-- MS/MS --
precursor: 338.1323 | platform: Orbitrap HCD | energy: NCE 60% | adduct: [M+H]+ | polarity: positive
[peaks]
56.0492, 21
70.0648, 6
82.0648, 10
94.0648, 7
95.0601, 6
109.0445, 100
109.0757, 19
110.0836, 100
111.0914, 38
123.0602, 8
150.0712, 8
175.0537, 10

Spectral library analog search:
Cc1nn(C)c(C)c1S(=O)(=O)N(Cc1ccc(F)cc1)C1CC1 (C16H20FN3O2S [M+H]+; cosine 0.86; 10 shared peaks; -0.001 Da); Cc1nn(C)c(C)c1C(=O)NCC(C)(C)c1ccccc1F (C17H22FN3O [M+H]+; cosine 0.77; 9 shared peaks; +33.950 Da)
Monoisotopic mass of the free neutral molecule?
337.1260
Composition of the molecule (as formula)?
C16H20FN3O2S
Proposed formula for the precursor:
C16H21FN3O2S+
Which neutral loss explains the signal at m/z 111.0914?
C10H10FNO2S
Ring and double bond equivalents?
8
Which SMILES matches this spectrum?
C1(N(Cc2ccccc2F)S(=O)(=O)c2c(C)nn(C)c2C)CC1
